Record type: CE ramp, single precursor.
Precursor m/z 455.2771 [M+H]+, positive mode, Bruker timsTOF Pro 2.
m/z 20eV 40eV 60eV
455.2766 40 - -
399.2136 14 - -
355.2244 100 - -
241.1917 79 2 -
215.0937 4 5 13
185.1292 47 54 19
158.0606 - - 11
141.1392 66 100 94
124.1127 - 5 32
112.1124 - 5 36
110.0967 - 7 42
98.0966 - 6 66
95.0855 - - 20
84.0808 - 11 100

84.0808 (C5H10N+) becomes the base peak at high energy, while 355.2244 (C19H27N6O+) holds that role at low energy.
1. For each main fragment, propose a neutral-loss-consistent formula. 399.2136 C20H27N6O3+; 355.2244 C19H27N6O+; 241.1917 C13H25N2O2+; 215.0937 C11H11N4O+; 185.1292 C9H17N2O2+; 141.1392 C8H17N2+; 124.1127 C8H14N+; 112.1124 C7H14N+
2. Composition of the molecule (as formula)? C24H34N6O3
3. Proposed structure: Cc1ccc2c(c1)c(=O)n(C)c1nnc(CN3CCCCC3C(C)NC(=O)OC(C)(C)C)n21
